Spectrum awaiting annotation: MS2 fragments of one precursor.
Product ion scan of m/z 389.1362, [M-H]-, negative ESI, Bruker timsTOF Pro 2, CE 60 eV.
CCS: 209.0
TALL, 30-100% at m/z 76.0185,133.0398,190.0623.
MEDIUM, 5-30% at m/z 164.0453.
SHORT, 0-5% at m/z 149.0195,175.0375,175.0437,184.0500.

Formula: C20H18N6O3
Smiles: O=c1n(C)c(=O)c2cc(C(=O)Nc3cccc(-c4nccn4C)c3)cnc2n1C
